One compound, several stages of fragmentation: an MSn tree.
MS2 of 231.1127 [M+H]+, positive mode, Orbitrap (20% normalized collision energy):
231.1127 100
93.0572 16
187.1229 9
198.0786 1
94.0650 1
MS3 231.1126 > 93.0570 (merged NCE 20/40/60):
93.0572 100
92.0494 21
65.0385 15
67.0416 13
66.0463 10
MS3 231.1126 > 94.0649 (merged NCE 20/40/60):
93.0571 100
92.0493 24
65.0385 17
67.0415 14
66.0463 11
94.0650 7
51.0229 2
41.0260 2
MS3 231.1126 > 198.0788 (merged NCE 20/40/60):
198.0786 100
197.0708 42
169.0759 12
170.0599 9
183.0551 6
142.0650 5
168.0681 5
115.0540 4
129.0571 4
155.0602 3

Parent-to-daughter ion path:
C13H15N2O2+ -(C7H8NO2)-> C6H7N+
C13H15N2O2+ -(C7H7NO2)-> C6H8N+
C13H15N2O2+ -(CH5O)-> C12H10N2O+
{"formula": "C13H14N2O2", "smiles": "Cc1cc(C(=O)O)c(C)n1Cc1ccncc1"}
